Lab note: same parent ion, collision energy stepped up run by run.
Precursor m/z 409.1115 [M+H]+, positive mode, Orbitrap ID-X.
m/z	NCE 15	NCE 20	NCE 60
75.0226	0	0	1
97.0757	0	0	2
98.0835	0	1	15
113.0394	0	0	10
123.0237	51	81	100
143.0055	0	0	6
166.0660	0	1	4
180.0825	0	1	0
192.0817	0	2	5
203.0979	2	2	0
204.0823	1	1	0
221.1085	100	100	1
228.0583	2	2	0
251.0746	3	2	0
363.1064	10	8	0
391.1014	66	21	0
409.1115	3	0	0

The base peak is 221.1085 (C12H14FN2O+) when the collision energy is low and 123.0237 (C7H4FO+) when it is high.
FRAGMENTS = 391.1014 C20H18ClF2N2O2+, 221.1085 C12H14FN2O+, 123.0237 C7H4FO+, 98.0835 C5H10N2+
FORMULA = C20H19ClF2N2O3
SMILES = O=C(c1ccc(F)cc1)N1CCCN(C(=O)C(O)c2ccc(Cl)cc2F)CC1
